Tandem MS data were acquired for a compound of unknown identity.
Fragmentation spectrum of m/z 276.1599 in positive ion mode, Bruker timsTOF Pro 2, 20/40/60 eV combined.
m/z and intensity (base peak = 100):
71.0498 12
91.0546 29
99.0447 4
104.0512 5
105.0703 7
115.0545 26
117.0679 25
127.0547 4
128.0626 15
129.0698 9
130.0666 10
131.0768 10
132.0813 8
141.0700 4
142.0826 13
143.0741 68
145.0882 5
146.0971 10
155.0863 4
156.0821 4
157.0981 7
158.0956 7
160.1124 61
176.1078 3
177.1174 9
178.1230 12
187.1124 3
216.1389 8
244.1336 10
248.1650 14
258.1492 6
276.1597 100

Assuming [M+H]+, subtracting the adduct gives 276.1599 - 1.0073 = 275.1526 Da for the neutral.
9 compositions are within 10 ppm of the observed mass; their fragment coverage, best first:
C16H21NO3 +1.7 ppm, 83%
C9H18FN7O2 +7.4 ppm, 80%
C14H18FN5 -7.3 ppm, 71%
C10H22N5O2P +5.5 ppm, 66%
Consensus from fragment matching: C16H21NO3 (+1.7 ppm error, RDBE 7).
Product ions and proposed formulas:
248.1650 C15H22NO2+, loss of carbon monoxide (CO)
178.1230 C11H16NO+, loss of C5H6O2
160.1124 C11H14N+, loss of C5H8O3
146.0971 C10H12N+, loss of C6H10O3
143.0741 C10H9N+, loss of C6H13O3
128.0626 C10H8+, loss of C6H14NO3
115.0545 C9H7+, loss of C7H15NO3
91.0546 C7H7+, loss of C9H15NO3
71.0498 C4H7O+, loss of C12H15NO2
Answer: C16H21NO3, COC1(C(=O)N2CCOC(C)(c3ccccc3)C2)CC1
